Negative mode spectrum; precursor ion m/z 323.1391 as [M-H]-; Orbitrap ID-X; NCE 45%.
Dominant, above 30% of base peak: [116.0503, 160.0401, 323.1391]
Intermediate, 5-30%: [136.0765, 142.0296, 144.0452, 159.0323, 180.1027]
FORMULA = C19H20N2O3
SMILES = O=C(OC1CC2CC3CC(C1)N2CC3=O)c1c[nH]c2ccccc12
NAME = dolasetron
